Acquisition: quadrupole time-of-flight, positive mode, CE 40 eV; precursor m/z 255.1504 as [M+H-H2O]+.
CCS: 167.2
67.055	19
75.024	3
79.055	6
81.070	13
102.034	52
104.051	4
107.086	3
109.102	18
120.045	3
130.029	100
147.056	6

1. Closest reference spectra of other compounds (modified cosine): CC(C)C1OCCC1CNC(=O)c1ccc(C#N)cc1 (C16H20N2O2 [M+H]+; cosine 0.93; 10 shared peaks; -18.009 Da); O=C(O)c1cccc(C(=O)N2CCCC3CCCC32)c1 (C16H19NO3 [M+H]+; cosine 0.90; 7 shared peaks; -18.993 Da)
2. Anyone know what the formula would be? C16H20N2O2
3. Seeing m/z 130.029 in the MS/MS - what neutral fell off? C8H15N
4. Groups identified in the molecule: amide; alcohol; nitrile; benzene ring
5. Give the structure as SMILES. c1c(C#N)cccc1C(=O)NCC1(O)CCCCCC1
